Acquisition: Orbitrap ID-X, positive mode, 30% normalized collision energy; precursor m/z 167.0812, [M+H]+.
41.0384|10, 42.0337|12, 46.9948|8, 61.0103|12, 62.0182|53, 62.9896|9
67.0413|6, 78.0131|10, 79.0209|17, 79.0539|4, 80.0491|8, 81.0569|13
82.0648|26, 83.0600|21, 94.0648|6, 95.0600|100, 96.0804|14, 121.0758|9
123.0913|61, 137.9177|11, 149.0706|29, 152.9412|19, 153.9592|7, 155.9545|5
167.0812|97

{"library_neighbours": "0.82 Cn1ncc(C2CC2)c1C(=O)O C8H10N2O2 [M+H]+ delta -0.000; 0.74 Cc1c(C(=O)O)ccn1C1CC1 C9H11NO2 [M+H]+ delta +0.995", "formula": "C8H10N2O2", "fragments": "149.0706 C8H9N2O+; 123.0913 C7H11N2+; 95.0600 C5H7N2+", "rdbe": "5", "smiles": "Cn1ncc(C(=O)O)c1C1CC1"}
